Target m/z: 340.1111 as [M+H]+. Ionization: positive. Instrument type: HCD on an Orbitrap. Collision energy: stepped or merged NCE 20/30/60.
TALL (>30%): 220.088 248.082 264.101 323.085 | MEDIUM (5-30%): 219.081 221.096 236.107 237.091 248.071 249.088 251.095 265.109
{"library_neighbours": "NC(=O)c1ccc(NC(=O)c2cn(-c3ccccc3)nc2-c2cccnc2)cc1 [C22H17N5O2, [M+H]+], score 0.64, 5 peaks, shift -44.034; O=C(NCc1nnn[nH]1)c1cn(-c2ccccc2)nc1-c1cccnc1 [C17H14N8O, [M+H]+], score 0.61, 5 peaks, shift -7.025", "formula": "C18H17N3O2S", "fragments": "323.085 C18H15N2O2S+, 264.101 C17H14NO2+, 220.088 C16H12O+", "neutral_losses": "H3N (ammonia) to 323.085", "smiles": "COc1cc2c(-c3ccccc3)c(C)oc2cc1C=NNC(N)=S"}
